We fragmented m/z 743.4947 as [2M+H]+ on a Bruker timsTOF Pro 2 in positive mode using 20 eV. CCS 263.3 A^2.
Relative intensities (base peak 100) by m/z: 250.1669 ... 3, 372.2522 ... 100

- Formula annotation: C19H29N7O
- Which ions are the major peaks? 372.2522 C19H30N7O+
- Predicted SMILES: CNC(=O)c1nc(C)c(C)c(N2CCC(NCc3nc(C(C)C)c[nH]3)C2)n1
